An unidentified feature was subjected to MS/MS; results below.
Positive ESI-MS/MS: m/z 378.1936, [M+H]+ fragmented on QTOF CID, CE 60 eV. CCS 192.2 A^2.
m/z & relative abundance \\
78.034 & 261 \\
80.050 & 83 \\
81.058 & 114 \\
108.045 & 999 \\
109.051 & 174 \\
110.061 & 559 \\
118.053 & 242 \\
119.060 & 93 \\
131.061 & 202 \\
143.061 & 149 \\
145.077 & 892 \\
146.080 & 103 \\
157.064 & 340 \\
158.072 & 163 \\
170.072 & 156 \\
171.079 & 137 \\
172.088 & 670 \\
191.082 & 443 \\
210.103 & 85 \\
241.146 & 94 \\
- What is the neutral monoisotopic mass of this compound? 377.1852
- Looking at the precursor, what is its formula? C21H24N5O2+
- Write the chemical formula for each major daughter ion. 172.088 C10H10N3+; 145.077 C9H9N2+; 108.045 C6H6NO+
- Any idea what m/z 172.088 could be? C10H10N3+
- Proposed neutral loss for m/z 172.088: C11H14N2O2
- Based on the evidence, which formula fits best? C21H23N5O2
- Rings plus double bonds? 13
- Which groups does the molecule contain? amide, pyridine, pyrazole
- Structure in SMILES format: c1ccc(=O)n(C)c1C(=O)N1Cc2cnn(-c3ccccn3)c2CC(C)(C)C1
